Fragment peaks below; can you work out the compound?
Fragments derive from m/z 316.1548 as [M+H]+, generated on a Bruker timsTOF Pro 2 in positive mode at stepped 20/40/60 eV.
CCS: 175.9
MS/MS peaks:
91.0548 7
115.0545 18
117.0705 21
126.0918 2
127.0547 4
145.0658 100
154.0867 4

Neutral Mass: 315.1471
Precursor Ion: C18H22NO4+
Fragments: 154.0867 C8H12NO2+; 145.0658 C10H9O+; 127.0547 C10H7+; 117.0705 C9H9+; 115.0545 C9H7+; 91.0548 C7H7+
Formula: C18H21NO4
Rdbe: 9
Smiles: CC(NC(=O)CC1(C(=O)O)CCCC1)c1cc2ccccc2o1
